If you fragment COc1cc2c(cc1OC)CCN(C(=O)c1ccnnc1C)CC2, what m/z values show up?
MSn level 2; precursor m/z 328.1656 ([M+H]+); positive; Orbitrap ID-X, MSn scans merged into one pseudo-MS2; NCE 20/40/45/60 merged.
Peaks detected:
intense (> 30 %): m/z 328.166, 123.055, 95.060
moderate (5–30 %): m/z 206.118, 177.091, 175.099, 160.076, 150.066, 121.039, 96.044, 94.052, 93.044, 55.018, 42.034
faint (≤ 5 %): m/z 191.094, 66.034
